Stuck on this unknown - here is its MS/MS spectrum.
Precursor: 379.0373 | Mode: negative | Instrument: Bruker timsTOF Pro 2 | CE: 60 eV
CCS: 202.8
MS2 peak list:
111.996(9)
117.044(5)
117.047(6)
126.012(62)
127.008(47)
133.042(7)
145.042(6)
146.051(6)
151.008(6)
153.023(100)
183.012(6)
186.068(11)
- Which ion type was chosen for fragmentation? [M-H]-
- MolecularFormula: C16H14Cl2N4O3
- Substructures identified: carboxylic acid; amide; aniline nitrogen; pyridine; piperazine; aryl chloride
- Inferred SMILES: c1cc(C(=O)N2CCN(c3ncc(Cl)cc3Cl)CC2)cnc1C(=O)O
- Which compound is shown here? 5-[4-(3,5-dichloropyridin-2-yl)piperazine-1-carbonyl]pyridine-2-carboxylic acid
